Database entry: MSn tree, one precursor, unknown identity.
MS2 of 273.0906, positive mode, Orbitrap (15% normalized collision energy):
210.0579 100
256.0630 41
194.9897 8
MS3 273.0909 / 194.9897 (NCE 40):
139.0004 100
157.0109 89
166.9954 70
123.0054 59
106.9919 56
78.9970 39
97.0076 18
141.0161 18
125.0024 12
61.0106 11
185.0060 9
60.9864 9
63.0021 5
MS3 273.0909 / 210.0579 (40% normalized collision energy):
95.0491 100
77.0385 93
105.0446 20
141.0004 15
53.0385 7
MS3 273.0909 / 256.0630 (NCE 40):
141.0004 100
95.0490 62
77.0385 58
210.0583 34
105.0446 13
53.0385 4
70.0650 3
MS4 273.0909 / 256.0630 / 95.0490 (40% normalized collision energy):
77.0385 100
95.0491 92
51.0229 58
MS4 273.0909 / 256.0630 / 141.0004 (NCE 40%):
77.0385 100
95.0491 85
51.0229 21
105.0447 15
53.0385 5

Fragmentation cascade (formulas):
C11H17N2O4S+, minus CH5NO2 gives C10H12NO2S+
C11H17N2O4S+, minus H3N gives C11H14NO4S+, minus C5H9NO2 gives C6H5O2S+
How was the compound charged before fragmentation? [M+NH4]+. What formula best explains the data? C11H13NO4S. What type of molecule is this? Organic acids and derivatives / Carboxylic acids and derivatives. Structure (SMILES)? O=C(O)C1CCCN1S(=O)(=O)c1ccccc1.
